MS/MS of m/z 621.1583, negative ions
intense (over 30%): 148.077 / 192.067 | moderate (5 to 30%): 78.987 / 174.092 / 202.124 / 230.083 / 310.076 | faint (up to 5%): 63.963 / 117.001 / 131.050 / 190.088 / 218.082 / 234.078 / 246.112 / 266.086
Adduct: [2M-H]-
Formula: C14H17NO5S
Fragments: 310.076 C14H16NO5S-; 230.083 C13H12NO3-; 202.124 C13H16NO-; 192.067 C10H10NO3-; 174.092 C11H12NO-; 148.077 C9H10NO-; 117.001 C4H5O2S-; 78.987 CH3O2S-
Groups: carboxylic acid, amide, sulfone, benzene ring
Smiles: O=C(CCc1ccc(C(=O)O)cc1)NC1CCS(=O)(=O)C1
Instrument: Bruker timsTOF Pro 2
Collision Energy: 60 eV
Ccs: 235.7
